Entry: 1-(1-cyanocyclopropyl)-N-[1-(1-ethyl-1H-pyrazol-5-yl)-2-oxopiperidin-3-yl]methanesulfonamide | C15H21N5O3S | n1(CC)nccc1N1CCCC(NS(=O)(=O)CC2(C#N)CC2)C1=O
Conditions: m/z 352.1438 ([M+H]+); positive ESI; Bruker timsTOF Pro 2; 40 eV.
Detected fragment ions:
HIGH (30-100%): [136.087, 164.119, 191.130, 163.098, 215.129, 124.087]
MID (5-30%): [149.108]
Ion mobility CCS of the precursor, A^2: 176.6
